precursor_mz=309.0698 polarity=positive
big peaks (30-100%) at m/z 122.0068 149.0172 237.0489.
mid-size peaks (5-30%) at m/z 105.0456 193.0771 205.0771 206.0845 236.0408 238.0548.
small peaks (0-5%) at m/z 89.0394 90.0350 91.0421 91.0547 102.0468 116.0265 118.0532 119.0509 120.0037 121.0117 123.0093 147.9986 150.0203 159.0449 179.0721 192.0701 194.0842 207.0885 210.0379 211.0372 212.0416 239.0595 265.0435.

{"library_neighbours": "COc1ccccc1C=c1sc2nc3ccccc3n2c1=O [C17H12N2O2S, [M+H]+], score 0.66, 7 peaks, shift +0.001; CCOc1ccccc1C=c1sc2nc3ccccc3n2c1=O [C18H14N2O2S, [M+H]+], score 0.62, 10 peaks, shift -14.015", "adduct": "[M+H]+", "candidate_formulas": "C10H12N8S2 (-0.4 ppm), C17H12N2O2S (+1.9 ppm), C8H13ClN6O5 (-3.5 ppm), C13H18ClFO3S (-7.8 ppm), C11H12ClF3N4O (-8.6 ppm); 75 CHNOPSFCl formulas within 10 ppm", "formula": "C17H12N2O2S", "name": "4-[(3-methoxyphenyl)methylidene]-5-thia-2,7-diazatricyclo[6.4.0.0,2,6]dodeca-1(12),6,8,10-tetraen-3-one", "smiles": "s1c(=Cc2cccc(OC)c2)c(=O)n2c1nc1ccccc12", "instrument": "Bruker timsTOF Pro 2", "collision_energy": "60 eV", "ccs": "169.9"}
